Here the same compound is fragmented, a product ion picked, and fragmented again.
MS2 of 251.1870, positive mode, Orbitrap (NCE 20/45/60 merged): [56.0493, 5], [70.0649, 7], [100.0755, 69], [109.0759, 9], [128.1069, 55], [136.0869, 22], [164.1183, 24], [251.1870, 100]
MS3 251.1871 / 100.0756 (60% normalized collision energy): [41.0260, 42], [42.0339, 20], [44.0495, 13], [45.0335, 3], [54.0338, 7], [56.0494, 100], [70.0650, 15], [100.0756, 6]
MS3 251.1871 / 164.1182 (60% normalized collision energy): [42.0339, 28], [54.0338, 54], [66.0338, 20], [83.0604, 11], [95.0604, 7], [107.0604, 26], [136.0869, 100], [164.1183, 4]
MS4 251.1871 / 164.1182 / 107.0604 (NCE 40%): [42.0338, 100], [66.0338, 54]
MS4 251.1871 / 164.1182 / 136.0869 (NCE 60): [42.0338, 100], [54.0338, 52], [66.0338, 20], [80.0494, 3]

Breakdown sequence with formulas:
C13H23N4O+, minus C8H13N3 gives C5H10NO+
C13H23N4O+, minus C4H9NO gives C9H14N3+, minus C3H7N gives C6H7N2+
C13H23N4O+, minus C4H9NO gives C9H14N3+, minus C2H4 gives C7H10N3+
1. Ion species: [M+H]+
2. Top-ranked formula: C13H22N4O
3. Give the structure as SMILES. Cc1cc(NCCCN2CCOCC2)nc(C)n1
